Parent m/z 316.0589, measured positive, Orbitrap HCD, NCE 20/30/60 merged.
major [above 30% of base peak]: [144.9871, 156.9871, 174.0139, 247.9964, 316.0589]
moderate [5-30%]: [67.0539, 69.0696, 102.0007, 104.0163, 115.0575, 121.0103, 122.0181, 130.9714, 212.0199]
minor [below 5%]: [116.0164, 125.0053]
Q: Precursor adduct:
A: [M+H]+
Q: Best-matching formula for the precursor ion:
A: C14H19ClNOS2+
Q: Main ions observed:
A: 247.9964 C9H11ClNOS2+, 174.0139 C7H9ClNS+, 156.9871 C7H6ClS+, 144.9871 C6H6ClS+, 122.0181 C7H6S+
Q: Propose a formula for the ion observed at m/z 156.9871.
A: C7H6ClS+
Q: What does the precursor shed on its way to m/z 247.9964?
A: C5H8
Q: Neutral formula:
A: C14H18ClNOS2
Q: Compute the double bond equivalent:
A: 6
Q: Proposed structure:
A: O=C(CSC1CCCC1)N1CCc2sc(Cl)cc2C1
